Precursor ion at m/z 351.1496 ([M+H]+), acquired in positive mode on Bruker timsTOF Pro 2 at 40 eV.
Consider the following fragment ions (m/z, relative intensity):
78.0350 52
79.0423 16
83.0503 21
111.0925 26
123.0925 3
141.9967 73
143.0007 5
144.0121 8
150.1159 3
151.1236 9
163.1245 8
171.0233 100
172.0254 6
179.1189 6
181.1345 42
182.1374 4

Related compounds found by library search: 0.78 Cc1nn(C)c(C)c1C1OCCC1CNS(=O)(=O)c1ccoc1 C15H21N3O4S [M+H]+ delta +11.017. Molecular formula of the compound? C16H22N4O3S. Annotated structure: Cc1nn(C)c(C)c1C1OCCC1CNS(=O)(=O)c1cccnc1.
